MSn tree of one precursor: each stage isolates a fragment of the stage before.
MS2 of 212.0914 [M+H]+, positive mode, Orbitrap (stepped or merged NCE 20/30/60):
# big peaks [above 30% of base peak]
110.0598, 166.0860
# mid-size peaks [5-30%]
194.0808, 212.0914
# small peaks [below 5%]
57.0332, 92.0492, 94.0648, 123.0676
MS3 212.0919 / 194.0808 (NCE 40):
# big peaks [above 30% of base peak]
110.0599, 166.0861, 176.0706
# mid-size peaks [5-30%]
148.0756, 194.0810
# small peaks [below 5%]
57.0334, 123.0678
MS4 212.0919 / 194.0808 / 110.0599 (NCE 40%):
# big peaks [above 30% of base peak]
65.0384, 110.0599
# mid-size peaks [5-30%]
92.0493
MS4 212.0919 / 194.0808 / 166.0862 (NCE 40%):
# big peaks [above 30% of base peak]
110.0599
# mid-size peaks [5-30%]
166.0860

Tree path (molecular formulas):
C10H14NO4+, minus H2O gives C10H12NO3+, minus C4H4O2 gives C6H8NO+
C10H14NO4+, minus H2O gives C10H12NO3+, minus CO gives C9H12NO2+
What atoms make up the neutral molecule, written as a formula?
C10H13NO4
Translate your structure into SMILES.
Cc1cccc(=O)n1CC(C)(O)C(=O)O
